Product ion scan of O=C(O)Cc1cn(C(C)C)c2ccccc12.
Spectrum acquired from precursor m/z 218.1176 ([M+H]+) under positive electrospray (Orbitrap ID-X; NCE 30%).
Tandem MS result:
high [above 30% of base peak]:
130.0649 [C9H8N+] 172.1121 [C12H14N+]
mid [5-30%]:
176.0706 [C10H10NO2+]
low [below 5%]:
172.0761 [C11H10NO+] 218.1179 [C13H16NO2+]
